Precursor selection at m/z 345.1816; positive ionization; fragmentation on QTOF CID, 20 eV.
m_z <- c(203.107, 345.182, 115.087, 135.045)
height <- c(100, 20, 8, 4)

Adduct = [M+H]+
Formula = C19H24N2O4
Smiles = O=C1NCCCC1NC(=O)C1(c2ccc3c(c2)OCO3)CCCCC1
Name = 1-(1,3-dioxaindan-5-yl)-N-(2-oxopiperidin-3-yl)cyclohexane-1-carboxamide
